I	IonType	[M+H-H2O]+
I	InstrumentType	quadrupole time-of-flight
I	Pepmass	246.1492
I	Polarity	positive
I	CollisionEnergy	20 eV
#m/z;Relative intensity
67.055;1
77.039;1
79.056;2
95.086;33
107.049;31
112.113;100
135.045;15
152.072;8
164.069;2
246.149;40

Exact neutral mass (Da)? 263.1521. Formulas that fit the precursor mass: C8H21N7OS (-1.3 ppm), C15H21NO3 (+1.3 ppm), C13H23F2NS (+2.1 ppm), C8H18FN7O2 (+7.2 ppm), C13H18FN5 (-8.1 ppm); 8 CHNOPSFCl formulas within 10 ppm. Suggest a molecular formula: C15H21NO3. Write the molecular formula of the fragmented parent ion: C15H20NO2+. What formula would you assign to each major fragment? 152.072 C8H10NO2+, 135.045 C8H7O2+, 112.113 C7H14N+, 107.049 C7H7O+, 95.086 C7H11+. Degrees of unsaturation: 6. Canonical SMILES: O=C(Cc1ccccc1O)NCC1(O)CCCCC1.
